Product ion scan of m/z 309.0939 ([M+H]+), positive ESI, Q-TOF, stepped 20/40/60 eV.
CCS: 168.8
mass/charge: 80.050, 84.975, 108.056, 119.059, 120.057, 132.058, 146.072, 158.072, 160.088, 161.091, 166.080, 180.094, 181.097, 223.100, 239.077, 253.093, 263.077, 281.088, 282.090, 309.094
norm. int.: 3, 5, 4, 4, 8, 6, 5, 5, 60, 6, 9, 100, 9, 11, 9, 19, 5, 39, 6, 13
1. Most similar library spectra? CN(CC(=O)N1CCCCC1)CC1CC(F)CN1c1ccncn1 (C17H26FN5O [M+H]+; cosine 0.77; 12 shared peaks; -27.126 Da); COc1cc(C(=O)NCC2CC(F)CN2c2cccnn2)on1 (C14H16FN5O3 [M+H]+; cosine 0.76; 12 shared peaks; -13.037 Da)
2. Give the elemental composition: C12H13FN6OS
3. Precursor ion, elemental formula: C12H14FN6OS+
4. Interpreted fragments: 223.100 C10H12FN4O+, 180.094 C9H11FN3+, 119.059 C7H7N2+
5. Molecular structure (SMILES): O=C(NCC1CC(F)CN1c1cccnn1)c1cnns1
